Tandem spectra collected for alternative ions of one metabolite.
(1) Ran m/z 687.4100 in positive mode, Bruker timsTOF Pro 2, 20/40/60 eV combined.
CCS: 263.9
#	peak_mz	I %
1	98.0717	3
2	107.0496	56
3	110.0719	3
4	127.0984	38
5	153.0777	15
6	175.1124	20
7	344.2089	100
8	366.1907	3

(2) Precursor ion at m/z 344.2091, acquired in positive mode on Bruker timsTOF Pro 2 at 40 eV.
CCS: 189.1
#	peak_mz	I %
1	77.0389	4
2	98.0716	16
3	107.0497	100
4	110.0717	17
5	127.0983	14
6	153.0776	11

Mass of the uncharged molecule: 343.2014 from 687.4100 as [2M+H]+; 343.2018 from 344.2091 as [M+H]+.
1. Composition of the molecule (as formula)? C18H25N5O2
2. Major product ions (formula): from the [2M+H]+ precursor, 344.2089 C18H26N5O2+, 175.1124 C12H15O+, 153.0777 C6H9N4O+, 127.0984 C5H11N4+, 107.0496 C7H7O+
3. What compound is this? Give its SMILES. O=C(NCc1ccc(OC2CCCC2)cc1)NCc1nncn1CC
